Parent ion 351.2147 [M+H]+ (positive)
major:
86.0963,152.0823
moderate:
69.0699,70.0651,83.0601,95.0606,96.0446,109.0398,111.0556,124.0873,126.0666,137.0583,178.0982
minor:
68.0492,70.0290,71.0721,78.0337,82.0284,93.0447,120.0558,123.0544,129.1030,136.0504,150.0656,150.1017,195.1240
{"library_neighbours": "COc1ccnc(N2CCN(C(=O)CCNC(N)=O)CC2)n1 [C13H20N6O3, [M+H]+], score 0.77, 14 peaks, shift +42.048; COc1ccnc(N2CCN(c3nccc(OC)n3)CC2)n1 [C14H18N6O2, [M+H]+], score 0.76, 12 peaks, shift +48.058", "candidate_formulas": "C16H26N6O3 (+2.2 ppm), C11H27ClN10O (+4.7 ppm), C13H30N6O3S (-7.4 ppm), C17H31FO6 (-8.7 ppm); 31 CHNOPSFCl formulas within 10 ppm", "formula": "C16H26N6O3", "fragments": "152.0823 C7H10N3O+; 109.0398 C5H5N2O+; 86.0963 C5H12N+", "smiles": "COc1ccnc(N2CCN(C(=O)C(NC(N)=O)C(C)(C)C)CC2)n1", "instrument": "Bruker timsTOF Pro 2", "collision_energy": "60 eV", "ccs": "178.5"}
